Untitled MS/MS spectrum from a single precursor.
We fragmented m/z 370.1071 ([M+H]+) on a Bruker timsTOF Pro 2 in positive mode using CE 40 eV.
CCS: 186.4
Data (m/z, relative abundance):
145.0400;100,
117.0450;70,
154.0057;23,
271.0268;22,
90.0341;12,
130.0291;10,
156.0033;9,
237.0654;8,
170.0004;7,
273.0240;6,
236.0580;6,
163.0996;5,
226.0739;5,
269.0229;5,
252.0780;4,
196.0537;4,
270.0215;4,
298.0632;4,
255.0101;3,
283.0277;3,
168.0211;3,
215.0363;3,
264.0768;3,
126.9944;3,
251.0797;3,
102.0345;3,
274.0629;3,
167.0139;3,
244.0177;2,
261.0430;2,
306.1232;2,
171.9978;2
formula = C18H16ClN5O2
rdbe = 13
groups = amide; benzene ring; aryl chloride
smiles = CCC1CN(C(=O)c2cccc(-n3cnnn3)c2)c2cccc(Cl)c2O1
